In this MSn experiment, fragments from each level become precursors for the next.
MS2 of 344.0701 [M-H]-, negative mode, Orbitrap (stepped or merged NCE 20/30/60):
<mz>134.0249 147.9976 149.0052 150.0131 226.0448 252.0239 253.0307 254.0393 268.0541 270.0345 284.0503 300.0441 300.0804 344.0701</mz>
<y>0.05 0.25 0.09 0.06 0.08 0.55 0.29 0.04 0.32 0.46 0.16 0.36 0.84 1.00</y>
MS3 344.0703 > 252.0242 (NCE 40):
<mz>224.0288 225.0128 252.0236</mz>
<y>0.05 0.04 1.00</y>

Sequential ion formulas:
C16H14N3O4S- -(C3H8O3)-> C13H6N3OS-
What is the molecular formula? C16H15N3O4S
Inferred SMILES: COc1ccc(CNc2ncnc3c(C(=O)O)csc23)c(OC)c1
